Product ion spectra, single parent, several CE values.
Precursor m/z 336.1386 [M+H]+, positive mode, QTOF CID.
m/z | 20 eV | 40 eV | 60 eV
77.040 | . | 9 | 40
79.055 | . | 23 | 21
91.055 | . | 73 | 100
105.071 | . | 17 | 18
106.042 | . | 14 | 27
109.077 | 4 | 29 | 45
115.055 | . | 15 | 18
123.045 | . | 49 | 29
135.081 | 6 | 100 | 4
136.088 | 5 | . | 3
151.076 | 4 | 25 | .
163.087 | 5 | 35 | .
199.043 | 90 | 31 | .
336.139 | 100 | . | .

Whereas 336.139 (C16H22N3O3S+) is the most intense fragment under gentle conditions, 91.055 (C7H7+) prevails under harsh ones.
fragments	199.043 C9H11O3S+, 135.081 C9H11O+, 115.055 C9H7+, 109.077 C6H9N2+, 105.071 C8H9+, 91.055 C7H7+, 79.055 C6H7+, 77.040 C6H5+
formula	C16H21N3O3S
smiles	CCOc1ccc(S(=O)(=O)N2Cc3c[nH]nc3C(C)C2)cc1C
name	5-(4-ethoxy-3-methylbenzenesulfonyl)-7-methyl-2H,4H,5H,6H,7H-pyrazolo[4,3-c]pyridine
